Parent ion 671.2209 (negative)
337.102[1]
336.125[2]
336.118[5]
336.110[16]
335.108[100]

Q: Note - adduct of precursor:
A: [2M-H]-
Q: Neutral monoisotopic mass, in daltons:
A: 336.1144
Q: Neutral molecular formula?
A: C16H20N2O4S
Q: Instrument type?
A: Bruker timsTOF Pro 2
Q: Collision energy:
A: 20 eV
Q: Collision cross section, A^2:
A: 238.8
